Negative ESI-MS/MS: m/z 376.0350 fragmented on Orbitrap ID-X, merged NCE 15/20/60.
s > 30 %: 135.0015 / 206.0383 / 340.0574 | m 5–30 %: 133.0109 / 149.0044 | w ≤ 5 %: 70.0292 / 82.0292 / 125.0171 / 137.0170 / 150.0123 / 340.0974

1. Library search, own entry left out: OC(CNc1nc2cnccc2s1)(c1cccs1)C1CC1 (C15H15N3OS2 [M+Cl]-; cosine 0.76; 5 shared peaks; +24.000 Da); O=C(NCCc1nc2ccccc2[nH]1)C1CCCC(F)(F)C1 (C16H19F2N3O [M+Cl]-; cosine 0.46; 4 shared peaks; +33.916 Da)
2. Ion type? [M+Cl]-
3. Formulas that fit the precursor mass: C17H15N3OS2 (-0.2 ppm), C7H19ClF2N5O2PS (+0.7 ppm), C15H17FNO3PS (+1.5 ppm), C13H18ClF2NO3S (-2.3 ppm), C10H12F4N5O2P (-2.6 ppm); 48 CHNOPSFCl formulas within 5 ppm
4. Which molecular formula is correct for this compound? C17H15N3OS2
5. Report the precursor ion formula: C17H15ClN3OS2-
6. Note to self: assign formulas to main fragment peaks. 340.0574 C17H14N3OS2-
7. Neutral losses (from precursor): ClH (hydrogen chloride) to 340.0574
8. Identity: 2-(1-benzothiophen-2-yl)-1-({[1,3]thiazolo[4,5-c]pyridin-2-yl}amino)propan-2-ol
9. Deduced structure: CC(O)(CNc1nc2cnccc2s1)c1cc2ccccc2s1
